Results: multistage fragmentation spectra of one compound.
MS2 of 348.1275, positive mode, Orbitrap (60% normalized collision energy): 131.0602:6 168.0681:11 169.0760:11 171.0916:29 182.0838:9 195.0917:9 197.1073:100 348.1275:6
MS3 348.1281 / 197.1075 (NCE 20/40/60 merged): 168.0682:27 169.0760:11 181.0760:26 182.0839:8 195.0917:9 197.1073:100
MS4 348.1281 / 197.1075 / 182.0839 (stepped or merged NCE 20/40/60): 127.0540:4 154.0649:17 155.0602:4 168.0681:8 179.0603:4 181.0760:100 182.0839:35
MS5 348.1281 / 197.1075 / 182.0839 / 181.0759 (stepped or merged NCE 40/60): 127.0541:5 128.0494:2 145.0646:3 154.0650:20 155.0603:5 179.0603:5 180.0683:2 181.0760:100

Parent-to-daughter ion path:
C19H18N5S+, minus C6H5N3S gives C13H13N2+, minus CH3 gives C12H10N2+, minus H gives C12H9N2+
adduct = [M+H]+
formula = C19H17N5S
smiles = c1cnc2nc(C3CCN(c4nc5cnccc5s4)CC3)ccc2c1
